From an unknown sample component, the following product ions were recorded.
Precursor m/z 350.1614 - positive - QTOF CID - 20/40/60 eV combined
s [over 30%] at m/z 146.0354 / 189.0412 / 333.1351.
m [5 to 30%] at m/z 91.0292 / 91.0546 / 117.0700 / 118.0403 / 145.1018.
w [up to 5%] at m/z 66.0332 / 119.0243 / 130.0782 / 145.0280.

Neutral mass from [M+H]+: 350.1614 - 1.0073 = 349.1541 Da.
Taking C19H19N5O2 from the 54 candidates at 10 ppm (+0.7 ppm error, RDBE 13).
Can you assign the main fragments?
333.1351 C19H17N4O2+, loss of ammonia (H3N)
189.0412 C8H5N4O2+, loss of C11H15N
146.0354 C7H4N3O+, loss of C12H16N2O
145.1018 C11H13+, loss of C8H7N5O2
118.0403 C6H4N3+, loss of C13H16N2O2
117.0700 C9H9+, loss of C10H11N5O2
91.0546 C7H7+, loss of C12H13N5O2; benzyl/tropylium
Cleaved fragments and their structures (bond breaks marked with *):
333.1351 *C(=O)c1cnn2c(C(=O)NC(c3ccccc3)C3CC3C)ccnc12
189.0412 *C(=O)c1ccnc2c(C(N)=O)cnn12
145.1018 *C(c1ccccc1)C1CC1C
118.0403 *c1cnn2c(*)ccnc12
Everything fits CC1CC1C(NC(=O)c1ccnc2c(C(N)=O)cnn12)c1ccccc1, a C19H19N5O2 molecule.
